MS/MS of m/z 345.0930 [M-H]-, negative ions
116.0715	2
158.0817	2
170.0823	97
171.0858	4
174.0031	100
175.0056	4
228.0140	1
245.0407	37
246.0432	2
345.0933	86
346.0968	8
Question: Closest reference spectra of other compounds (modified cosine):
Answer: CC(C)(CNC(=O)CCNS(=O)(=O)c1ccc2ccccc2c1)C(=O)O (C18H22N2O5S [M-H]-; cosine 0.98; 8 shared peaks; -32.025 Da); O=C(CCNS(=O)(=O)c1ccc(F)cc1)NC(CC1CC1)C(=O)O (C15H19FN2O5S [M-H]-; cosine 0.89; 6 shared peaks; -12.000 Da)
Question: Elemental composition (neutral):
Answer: C14H19FN2O5S
Question: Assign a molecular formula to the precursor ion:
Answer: C14H18FN2O5S-
Question: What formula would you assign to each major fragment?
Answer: 245.0407 C9H10FN2O3S-, 174.0031 C6H5FNO2S-, 170.0823 C8H12NO3-
Question: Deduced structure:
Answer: CC(NC(=O)CCNS(=O)(=O)c1ccc(F)cc1)C(C)C(=O)O
Question: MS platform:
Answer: Bruker timsTOF Pro 2
Question: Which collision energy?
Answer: 20 eV
Question: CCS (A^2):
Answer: 171.9
